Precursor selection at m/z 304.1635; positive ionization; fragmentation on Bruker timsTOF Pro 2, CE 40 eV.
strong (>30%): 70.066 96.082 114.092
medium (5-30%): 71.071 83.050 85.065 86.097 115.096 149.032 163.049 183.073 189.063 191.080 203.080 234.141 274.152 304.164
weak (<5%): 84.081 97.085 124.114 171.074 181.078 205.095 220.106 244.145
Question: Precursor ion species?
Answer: [M+H]+
Question: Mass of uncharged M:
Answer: 303.1558
Question: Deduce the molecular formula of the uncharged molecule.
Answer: C14H20F3N3O
Question: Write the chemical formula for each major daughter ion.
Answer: 114.092 C6H12NO+, 96.082 C6H10N+, 86.097 C5H12N+, 85.065 C5H9O+, 70.066 C4H8N+
Question: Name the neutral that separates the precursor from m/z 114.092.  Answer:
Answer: C8H9F3N2
Question: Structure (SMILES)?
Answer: CC1OCCC1NCC1CCc2nc(C(F)(F)F)cn2C1
